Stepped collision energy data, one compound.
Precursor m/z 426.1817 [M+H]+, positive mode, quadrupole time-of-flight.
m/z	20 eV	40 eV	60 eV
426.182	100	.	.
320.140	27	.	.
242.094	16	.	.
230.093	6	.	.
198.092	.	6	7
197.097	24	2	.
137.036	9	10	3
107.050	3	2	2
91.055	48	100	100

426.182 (C26H24N3O3+) is most intense at low collision energy but is overtaken by 91.055 (C7H7+) at high collision energy.
- Identify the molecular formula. C26H23N3O3
- Library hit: N-{[4-(benzyloxy)phenyl]methyl}-1-methyl-6-oxo-N-phenyl-1,6-dihydropyridazine-3-carboxamide
- Enter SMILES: Cn1nc(C(=O)N(Cc2ccc(OCc3ccccc3)cc2)c2ccccc2)ccc1=O
